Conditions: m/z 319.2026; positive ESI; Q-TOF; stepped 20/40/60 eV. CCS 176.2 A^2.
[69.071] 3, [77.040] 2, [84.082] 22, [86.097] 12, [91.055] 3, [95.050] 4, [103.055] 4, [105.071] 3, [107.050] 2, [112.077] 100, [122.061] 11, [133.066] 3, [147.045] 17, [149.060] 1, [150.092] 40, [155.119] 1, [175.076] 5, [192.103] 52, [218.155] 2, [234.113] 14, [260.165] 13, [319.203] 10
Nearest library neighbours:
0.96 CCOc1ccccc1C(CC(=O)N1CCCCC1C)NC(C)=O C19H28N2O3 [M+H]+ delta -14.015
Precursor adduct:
[M+H]+
Formulas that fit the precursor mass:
C18H26N2O3 (+3.1 ppm), C16H28F2N2S (+3.8 ppm), C13H24F2N6O (-8.3 ppm), C18H29ClF2 (+8.6 ppm), C15H27F5O (-9.1 ppm); 18 CHNOPSFCl formulas within 10 ppm
Which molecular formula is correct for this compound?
C18H26N2O3
Product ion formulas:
192.103 C11H14NO2+; 150.092 C9H12NO+; 147.045 C9H7O2+; 112.077 C6H10NO+; 84.082 C5H10N+
Assigned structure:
CCOc1ccccc1C(CC(=O)N1CCCCC1)NC(C)=O
